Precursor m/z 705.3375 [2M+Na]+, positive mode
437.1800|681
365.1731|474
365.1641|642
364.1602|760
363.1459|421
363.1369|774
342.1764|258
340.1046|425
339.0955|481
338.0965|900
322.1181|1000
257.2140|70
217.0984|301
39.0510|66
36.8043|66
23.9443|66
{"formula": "C19H23N3O3", "groups": "amide; methoxy; benzene ring; piperidine", "smiles": "C1CCN(C(=O)C2CC2c2ccccc2OC)CC1c1nc(C)no1", "instrument": "Bruker timsTOF Pro 2", "collision_energy": "stepped 20/40/60 eV", "ccs": "246.2"}
